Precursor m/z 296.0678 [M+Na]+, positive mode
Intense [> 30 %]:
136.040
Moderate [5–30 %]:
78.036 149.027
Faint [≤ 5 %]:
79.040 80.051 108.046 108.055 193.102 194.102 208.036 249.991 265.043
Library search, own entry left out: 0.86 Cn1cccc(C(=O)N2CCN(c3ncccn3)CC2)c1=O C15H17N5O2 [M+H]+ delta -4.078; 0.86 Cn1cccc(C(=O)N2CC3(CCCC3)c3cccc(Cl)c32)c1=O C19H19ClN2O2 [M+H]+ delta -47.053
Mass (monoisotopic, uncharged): 273.0783
Molecular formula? C10H15N3O4S
The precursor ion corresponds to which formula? C10H15N3NaO4S+
What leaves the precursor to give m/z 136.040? C3H9N2NaO2S
Molecular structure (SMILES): COc1ncccc1C(=O)NCC(C)S(N)(=O)=O
Name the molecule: 2-methoxy-N-(2-sulfamoylpropyl)pyridine-3-carboxamide
Which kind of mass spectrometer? Bruker timsTOF Pro 2
Which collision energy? 40 eV
Collision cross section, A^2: 164.9
